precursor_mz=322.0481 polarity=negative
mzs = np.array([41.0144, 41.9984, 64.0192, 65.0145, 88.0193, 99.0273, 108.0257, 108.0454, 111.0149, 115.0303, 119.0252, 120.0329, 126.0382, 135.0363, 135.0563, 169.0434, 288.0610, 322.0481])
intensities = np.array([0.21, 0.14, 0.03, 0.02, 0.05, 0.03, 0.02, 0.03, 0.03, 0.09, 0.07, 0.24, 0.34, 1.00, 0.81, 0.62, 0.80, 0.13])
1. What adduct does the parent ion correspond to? [M-H]-
2. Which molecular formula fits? C14H14FN3OS2
3. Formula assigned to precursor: C14H13FN3OS2-
4. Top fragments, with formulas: 169.0434 C7H9N2OS-; 126.0382 C6H8NS-; 88.0193 C6H2N-; 41.9984 CNO-
5. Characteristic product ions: 41.9984 = cyanate
6. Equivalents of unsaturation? 9
7. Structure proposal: Cc1sc(NC(=S)Nc2ccc(F)cc2)c(C(N)=O)c1C
8. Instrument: Orbitrap ID-X, MSn scans merged into one pseudo-MS2
9. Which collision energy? merged NCE 15/20/40/60
